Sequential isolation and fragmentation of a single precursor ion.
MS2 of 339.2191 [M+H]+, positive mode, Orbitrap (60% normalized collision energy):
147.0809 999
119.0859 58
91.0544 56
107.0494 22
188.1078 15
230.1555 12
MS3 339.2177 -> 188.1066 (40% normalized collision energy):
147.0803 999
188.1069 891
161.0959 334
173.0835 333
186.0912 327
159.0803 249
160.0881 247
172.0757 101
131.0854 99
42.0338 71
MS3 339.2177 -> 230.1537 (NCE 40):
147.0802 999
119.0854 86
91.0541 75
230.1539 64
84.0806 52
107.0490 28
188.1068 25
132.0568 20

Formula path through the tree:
C20H27N4O+ -(C8H13N3)-> C12H14NO+
C20H27N4O+ -(C5H7N3)-> C15H20NO+
Question: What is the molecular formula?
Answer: C20H26N4O
Question: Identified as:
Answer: N-{1-[2-(2,3-dihydro-1-benzofuran-5-yl)ethyl]piperidin-4-yl}-N-methylpyrimidin-4-amine
Question: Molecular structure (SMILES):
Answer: CN(c1ccncn1)C1CCN(CCc2ccc3c(c2)CCO3)CC1
